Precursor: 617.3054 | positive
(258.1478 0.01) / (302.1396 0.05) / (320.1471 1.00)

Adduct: [2M+Na]+
Formula: C15H23NO5
Instrument: Bruker timsTOF Pro 2
Collision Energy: 20/40/60 eV combined
Ccs: 239.4
